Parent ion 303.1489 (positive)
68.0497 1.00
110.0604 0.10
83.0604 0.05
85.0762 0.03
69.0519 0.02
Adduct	[M+H]+
Neutral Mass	302.1413
Formula	C12H22N4O3S
Smiles	Cc1noc(C)c1CN1CCN(S(=O)(=O)N(C)C)CC1
Instrument	Bruker timsTOF Pro 2
Collision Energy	60 eV
Ccs	165.4
